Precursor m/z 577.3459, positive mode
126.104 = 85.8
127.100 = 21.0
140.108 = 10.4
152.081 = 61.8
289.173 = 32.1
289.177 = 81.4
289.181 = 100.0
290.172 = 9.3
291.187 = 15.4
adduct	[2M+H]+
formula	C14H20N6O
precursor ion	C28H41N12O2+
smiles	C1(c2cc(NC(=O)Nc3ccn(C(C)C)n3)[nH]n2)CC1C
instrument	Bruker timsTOF Pro 2
collision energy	20/40/60 eV combined
ccs	261.5
